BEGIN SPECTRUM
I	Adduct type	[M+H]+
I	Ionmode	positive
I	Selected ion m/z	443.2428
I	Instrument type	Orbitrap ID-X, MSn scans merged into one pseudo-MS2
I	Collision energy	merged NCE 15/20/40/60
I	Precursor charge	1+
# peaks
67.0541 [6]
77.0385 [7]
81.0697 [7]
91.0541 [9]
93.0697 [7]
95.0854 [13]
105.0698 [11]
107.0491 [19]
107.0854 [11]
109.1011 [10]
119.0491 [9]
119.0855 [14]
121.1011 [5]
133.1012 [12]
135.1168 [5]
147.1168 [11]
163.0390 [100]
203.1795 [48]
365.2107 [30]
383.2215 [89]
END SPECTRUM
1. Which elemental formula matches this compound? C26H34O6
2. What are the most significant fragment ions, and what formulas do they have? 383.2215 C24H31O4+, 365.2107 C24H29O3+, 203.1795 C15H23+, 163.0390 C9H7O3+, 107.0491 C7H7O+
3. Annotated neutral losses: C2H4O2 (acetic acid) to 383.2215
4. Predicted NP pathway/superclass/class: Shikimates and Phenylpropanoids > Coumarins
5. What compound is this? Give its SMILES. CC(=O)OC1CCC2(C)C(COc3ccc4ccc(=O)oc4c3)C(C)(O)CCC2C1(C)C
6. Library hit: 3-O-Acetylepisamarcandin
7. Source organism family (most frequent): Apiaceae
